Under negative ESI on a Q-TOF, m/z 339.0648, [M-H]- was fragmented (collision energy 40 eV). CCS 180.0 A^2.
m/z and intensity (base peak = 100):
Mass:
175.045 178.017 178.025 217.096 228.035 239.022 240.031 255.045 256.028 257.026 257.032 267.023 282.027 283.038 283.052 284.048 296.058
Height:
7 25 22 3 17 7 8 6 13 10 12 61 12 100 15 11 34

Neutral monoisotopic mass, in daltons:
340.0727
Main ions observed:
296.058 C16H11ClN3O-, 283.038 C14H8ClN4O-, 255.045 C13H8ClN4-, 240.031 C13H7ClN3-, 178.017 C8H5ClN3-
Write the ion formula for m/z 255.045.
C13H8ClN4-
Which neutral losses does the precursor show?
CHNO (isocyanic acid) to 296.058
Which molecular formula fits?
C17H13ClN4O2
Output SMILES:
CC1Oc2ccc(Nc3ncnc4cc(Cl)ccc34)cc2NC1=O
